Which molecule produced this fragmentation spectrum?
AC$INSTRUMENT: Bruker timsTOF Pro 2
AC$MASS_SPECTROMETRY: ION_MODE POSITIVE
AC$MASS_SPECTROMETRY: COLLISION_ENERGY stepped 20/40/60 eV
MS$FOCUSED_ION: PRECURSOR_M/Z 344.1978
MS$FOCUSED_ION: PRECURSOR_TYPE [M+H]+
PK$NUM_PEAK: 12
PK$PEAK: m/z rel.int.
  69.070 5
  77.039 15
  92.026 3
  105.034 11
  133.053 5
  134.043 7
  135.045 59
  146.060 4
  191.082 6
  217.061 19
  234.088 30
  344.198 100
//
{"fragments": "234.088 C11H12N3O3+, 217.061 C11H9N2O3+, 191.082 C10H11N2O2+, 105.034 C7H5O+, 77.039 C6H5+", "diagnostic_ions": "77.039 = phenyl", "formula": "C19H25N3O3", "groups": "amide; methoxy; benzene ring", "smiles": "COc1ccccc1-c1nnc(CC(=O)NC2CC(C)CC(C)C2)o1"}
